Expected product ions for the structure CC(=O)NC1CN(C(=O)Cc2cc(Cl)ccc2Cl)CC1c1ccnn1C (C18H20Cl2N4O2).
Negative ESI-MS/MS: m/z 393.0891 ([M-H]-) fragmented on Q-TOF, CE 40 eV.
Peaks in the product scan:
              mz    INTENSITY (%)
        207.1254              100
        184.9563               77
        158.9750               41
        148.0875               24
        111.0576               14
        393.0960                7
         97.0414                7
         98.0491                6
         95.0588                6
         99.0574                5
        200.9877                4
         95.0643                4
         83.0250                4
CCS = 192.3
